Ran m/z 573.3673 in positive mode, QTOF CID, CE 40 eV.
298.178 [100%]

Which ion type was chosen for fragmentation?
[2M+Na]+
What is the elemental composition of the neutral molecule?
C17H25NO2
Calc. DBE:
6
